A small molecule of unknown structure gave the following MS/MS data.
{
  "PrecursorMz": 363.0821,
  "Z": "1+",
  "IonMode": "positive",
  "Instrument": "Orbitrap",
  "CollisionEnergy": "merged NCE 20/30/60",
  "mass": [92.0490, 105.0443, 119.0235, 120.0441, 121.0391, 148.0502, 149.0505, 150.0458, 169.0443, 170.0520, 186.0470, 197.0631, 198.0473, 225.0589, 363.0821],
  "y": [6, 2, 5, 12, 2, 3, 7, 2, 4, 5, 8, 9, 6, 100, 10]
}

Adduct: [M+H]+
Precursor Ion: C17H14ClF2N4O+
Formula: C17H13ClF2N4O
Groups: amide, benzene ring, pyridine, aryl chloride
Smiles: O=C(c1ccc2nnc(C(F)F)n2c1)N1CCC1c1ccc(Cl)cc1
